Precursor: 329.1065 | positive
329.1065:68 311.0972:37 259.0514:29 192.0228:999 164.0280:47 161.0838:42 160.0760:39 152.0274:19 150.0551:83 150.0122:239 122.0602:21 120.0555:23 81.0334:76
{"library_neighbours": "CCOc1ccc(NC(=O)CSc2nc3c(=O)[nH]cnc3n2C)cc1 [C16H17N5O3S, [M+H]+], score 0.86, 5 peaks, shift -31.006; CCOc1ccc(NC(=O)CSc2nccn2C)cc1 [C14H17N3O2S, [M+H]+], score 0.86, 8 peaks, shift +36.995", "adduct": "[M+H]+", "formula": "C16H16N4O2S", "precursor_ion": "C16H17N4O2S+", "fragments": "311.0972 C16H15N4OS+, 192.0228 C8H6N3OS+, 164.0280 C7H6N3S+, 161.0838 C10H11NO+, 160.0760 C10H10NO+, 150.0551 C8H8NO2+, 150.0122 C6H4N3S+", "groups": "amide, thioether, benzene ring, pyridine", "smiles": "CCOc1ccc(NC(=O)CSc2nnc3ccccn23)cc1", "instrument": "Orbitrap ID-X", "collision_energy": "30% (normalized)"}
